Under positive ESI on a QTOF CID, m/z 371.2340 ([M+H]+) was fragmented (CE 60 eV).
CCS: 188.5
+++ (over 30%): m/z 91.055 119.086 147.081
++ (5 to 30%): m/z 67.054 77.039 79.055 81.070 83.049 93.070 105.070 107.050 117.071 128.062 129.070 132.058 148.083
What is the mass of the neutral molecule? 370.2256. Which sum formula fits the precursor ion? C22H31N2O3+. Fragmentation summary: 147.081 C10H11O+; 119.086 C9H11+; 93.070 C7H9+; 91.055 C7H7+; 79.055 C6H7+. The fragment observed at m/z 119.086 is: C9H11+. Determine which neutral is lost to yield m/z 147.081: C12H20N2O2. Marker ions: 107.050 = hydroxybenzyl; 91.055 = benzyl/tropylium; 77.039 = phenyl. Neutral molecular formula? C22H30N2O3. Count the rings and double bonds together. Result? 9. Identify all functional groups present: urea; benzene ring. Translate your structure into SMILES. C1CCC12CN(C(=O)NCCc1ccc3c(c1)CCO3)C2C1CCOCC1. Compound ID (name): N-[2-(2,3-dihydro-1-benzofuran-5-yl)ethyl]-1-(oxan-4-yl)-2-azaspiro[3.3]heptane-2-carboxamide.
